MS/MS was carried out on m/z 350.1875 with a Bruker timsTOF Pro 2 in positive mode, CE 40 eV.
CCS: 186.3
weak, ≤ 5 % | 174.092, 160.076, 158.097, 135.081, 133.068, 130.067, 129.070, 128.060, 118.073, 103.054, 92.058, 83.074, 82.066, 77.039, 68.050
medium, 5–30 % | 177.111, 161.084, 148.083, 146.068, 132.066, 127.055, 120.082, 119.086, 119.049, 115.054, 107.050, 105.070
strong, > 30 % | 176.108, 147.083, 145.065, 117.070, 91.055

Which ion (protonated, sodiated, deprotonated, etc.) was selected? [M+H]+. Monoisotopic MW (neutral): 349.1790. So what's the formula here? C21H23N3O2. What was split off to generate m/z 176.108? C10H10N2O. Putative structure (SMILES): Cc1ccccc1Cc1noc(CNC2CCc3ccccc3OC2)n1.
